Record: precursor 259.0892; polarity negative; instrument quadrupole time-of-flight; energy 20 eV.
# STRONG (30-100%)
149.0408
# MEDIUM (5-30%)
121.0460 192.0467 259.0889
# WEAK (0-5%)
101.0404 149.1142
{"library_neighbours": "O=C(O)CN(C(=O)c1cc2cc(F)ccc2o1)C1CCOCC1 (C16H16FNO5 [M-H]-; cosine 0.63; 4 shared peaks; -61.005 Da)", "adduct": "[M-H]-", "formula": "C14H13FN2O2", "precursor_ion": "C14H12FN2O2-", "rdbe": "9", "smiles": "CC(C#N)CNC(=O)C1=Cc2cc(F)ccc2OC1"}
